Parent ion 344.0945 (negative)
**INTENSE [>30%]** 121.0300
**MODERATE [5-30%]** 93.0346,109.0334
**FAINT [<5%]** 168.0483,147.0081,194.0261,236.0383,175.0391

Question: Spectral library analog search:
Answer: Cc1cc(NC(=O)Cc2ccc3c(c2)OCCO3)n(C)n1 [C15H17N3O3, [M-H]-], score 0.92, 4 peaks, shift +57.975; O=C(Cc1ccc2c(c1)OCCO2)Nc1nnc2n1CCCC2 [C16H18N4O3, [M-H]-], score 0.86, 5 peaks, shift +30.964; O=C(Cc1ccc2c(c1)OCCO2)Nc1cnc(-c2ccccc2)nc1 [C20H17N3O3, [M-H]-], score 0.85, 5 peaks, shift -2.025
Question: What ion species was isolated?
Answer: [M-H]-
Question: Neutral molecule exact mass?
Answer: 345.1013
Question: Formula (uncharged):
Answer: C18H16FNO5
Question: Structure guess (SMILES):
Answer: COC(=O)c1cc(NC(=O)Cc2ccc3c(c2)OCCO3)ccc1F
Question: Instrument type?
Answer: Bruker timsTOF Pro 2
Question: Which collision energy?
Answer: 40 eV
Question: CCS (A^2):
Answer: 188.7
